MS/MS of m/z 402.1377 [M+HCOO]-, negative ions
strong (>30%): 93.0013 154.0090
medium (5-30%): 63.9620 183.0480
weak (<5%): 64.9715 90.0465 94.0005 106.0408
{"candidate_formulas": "C20H23NO3S (-1.0 ppm), C17H21F2NO5 (+2.0 ppm), C14H26Cl2FN3O2 (+2.5 ppm); 67 CHNOPSFCl formulas within 10 ppm", "formula": "C20H23NO3S", "smiles": "CCS(=O)(=O)c1cccc(CC(=O)NCc2ccc(C3CC3)cc2)c1", "instrument": "Bruker timsTOF Pro 2", "collision_energy": "60 eV", "ccs": "194.0"}
